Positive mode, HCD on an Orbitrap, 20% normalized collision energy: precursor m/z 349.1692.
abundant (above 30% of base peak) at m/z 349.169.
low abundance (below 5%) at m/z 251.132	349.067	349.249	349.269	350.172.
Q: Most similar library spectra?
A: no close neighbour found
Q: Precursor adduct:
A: [M+H]+
Q: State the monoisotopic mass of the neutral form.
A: 348.1620
Q: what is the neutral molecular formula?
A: C17H24N4O2S
Q: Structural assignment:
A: C1CCOC1C(=O)N1CCN(c2cc(C3CC3)nc(SC)n2)CC1
